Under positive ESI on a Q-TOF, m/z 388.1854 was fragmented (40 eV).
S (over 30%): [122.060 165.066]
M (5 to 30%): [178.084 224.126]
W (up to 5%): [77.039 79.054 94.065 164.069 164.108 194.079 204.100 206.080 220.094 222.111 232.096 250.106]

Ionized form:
[M+H]+
Candidate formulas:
C14H34N3O3PS2 (+0.5 ppm), C18H24F3N3O3 (+3.0 ppm), C21H23F2N3O2 (+5.9 ppm), C26H26ClN (+7.1 ppm); 81 CHNOPSFCl formulas within 10 ppm
Suggest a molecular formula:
C18H24F3N3O3
Top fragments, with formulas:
224.126 C10H17F3NO+; 165.066 C8H9N2O2+; 122.060 C7H8NO+
Structure, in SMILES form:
COc1cccc(CNC(=O)N2CCC(C(F)(F)F)C3(CCOCC3)C2)n1
So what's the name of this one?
N-[(6-methoxypyridin-2-yl)methyl]-5-(trifluoromethyl)-9-oxa-2-azaspiro[5.5]undecane-2-carboxamide
